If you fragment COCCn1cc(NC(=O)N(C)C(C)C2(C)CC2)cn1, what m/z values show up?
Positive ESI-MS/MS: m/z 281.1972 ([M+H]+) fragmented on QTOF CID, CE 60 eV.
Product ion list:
{"mz_array": [66.0335, 67.0417, 69.0089, 70.0640, 80.0365, 81.0448, 82.0291, 83.0610, 83.0841, 84.0815, 93.0443, 108.0317, 108.0559, 109.0400, 110.0344, 136.0500], "intensity_array": [72, 46, 80, 40, 105, 999, 92, 56, 38, 147, 197, 87, 209, 592, 267, 576], "ann": ["C4H4N+", "C4H5N+", "C2HN2O+", "C4H8N+", "C4H4N2+", "C4H5N2+", "C4H4NO+", "C4H7N2+", "C6H11+", "C5H10N+", "C5H5N2+", "C5H4N2O+", "C5H6N3+", "C5H5N2O+", "C4H4N3O+", "C6H6N3O+"]}
Collision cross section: 173.4
